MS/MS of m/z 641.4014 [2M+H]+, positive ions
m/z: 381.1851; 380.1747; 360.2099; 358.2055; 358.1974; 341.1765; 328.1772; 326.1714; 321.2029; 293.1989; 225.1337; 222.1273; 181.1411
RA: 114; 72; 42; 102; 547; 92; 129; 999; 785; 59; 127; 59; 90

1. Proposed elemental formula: C15H24N6O2
2. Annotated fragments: 321.2029 C15H25N6O2+
3. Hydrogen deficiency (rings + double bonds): 7
4. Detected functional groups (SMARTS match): amide; lactam; tertiary amine
5. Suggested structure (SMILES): CCN1CCCC(N2CC(NC(=O)Cc3cnnn3C)C2)C1=O
6. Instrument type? Bruker timsTOF Pro 2
7. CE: 40 eV
8. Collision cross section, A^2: 238.8
